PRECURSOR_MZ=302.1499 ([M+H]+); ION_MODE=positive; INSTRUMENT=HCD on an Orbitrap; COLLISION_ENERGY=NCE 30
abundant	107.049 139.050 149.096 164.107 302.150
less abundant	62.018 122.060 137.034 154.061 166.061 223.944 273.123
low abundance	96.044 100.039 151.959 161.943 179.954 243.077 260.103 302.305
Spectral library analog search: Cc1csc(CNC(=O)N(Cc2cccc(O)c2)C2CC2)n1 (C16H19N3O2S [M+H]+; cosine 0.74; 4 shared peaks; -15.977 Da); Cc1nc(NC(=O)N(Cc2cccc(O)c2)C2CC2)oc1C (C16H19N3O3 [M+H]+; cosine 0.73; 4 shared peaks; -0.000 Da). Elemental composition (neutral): C16H19N3O3. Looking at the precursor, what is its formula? C16H20N3O3+. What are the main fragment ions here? 164.107 C10H14NO+; 139.050 C6H7N2O2+; 107.049 C7H7O+. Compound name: 2-METHOXY-N-[(4-PROPOXYPHENYL)METHYL]PYRIMIDINE-5-CARBOXAMIDE. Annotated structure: CCCOc1ccc(CNC(=O)c2cnc(OC)nc2)cc1.
